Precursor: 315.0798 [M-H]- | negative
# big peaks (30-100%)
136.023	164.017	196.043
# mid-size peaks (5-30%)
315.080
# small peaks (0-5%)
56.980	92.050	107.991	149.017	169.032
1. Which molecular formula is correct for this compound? C16H16N2O3S
2. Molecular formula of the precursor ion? C16H15N2O3S-
3. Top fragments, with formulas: 196.043 C9H10NO2S-; 164.017 C8H6NOS-; 136.023 C7H6NS-
4. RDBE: 10
5. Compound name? methyl 2-[(phenylcarbamoyl)amino]-5,6-dihydro-4H-cyclopenta[b]thiophene-3-carboxylate
6. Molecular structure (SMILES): COC(=O)c1c(NC(=O)Nc2ccccc2)sc2c1CCC2
7. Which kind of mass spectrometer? Orbitrap ID-X
8. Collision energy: NCE 15/20/60 merged
